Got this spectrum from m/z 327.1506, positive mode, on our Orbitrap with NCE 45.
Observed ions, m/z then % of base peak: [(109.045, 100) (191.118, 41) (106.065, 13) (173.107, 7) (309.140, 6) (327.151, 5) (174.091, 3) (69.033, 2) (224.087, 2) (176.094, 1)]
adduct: [M+H]+
formula: C19H19FN2O2
smiles: Cc1ccc(NC(=O)Cc2ccc(F)cc2)cc1N1CCCC1=O
